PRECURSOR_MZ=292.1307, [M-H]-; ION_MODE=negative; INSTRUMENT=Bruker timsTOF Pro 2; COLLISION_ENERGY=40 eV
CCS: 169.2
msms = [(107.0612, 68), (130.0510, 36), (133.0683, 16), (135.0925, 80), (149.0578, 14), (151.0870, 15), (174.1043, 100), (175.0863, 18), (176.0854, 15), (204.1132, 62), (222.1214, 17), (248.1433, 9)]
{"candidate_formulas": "C14H19N3O4 (+1.4 ppm), C12H21F2N3OS (+2.2 ppm), C7H16F5N7 (-2.6 ppm), C12H24NO5P (-4.2 ppm), C14H22ClF2NO (+7.4 ppm); 20 CHNOPSFCl formulas within 10 ppm", "formula": "C14H19N3O4", "neutral_losses": "CO2 (carbon dioxide) to 248.1433", "smiles": "Cc1ncc(C(=O)N2CCOC(C(=O)O)C2)c(C(C)C)n1"}
